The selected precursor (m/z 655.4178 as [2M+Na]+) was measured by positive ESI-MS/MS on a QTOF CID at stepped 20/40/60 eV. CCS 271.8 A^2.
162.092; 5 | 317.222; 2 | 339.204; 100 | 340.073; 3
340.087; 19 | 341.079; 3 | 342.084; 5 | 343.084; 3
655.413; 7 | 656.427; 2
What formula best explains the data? C19H28N2O2. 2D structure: C12CCCCC1(O)CCN(C(=O)c1cccc(NC(C)C)c1)C2.
